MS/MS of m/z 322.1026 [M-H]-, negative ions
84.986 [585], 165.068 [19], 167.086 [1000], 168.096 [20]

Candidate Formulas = C12H22ClF4NS (+0.4 ppm), C18H17N3OS (+2.0 ppm), C9H18ClN7O4 (-3.1 ppm), C12H20Cl2FN5 (+5.9 ppm), C10H16ClF2N7O (+8.0 ppm); 54 CHNOPSFCl formulas within 10 ppm
Formula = C18H17N3OS
Smiles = CC(NC(=O)c1cnns1)C(c1ccccc1)c1ccccc1
Instrument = Bruker timsTOF Pro 2
Collision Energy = 20 eV
Ccs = 177.6
